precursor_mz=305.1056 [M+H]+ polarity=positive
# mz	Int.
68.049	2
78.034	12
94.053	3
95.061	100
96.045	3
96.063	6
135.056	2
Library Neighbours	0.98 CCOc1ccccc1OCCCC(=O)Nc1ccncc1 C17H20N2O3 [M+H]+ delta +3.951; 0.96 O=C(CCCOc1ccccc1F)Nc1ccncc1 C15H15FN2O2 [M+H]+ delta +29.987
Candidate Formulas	C16H17ClN2O2 (+1.5 ppm), C11H18Cl2N6 (+4.4 ppm), C11H23ClFO4P (-7.7 ppm); 55 CHNOPSFCl formulas within 10 ppm
Formula	C16H17ClN2O2
Groups	amide; benzene ring; pyridine; aryl chloride
Smiles	Cc1cc(Cl)ccc1OCCCC(=O)Nc1ccncc1
Instrument	Bruker timsTOF Pro 2
Collision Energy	60 eV
Ccs	169.7
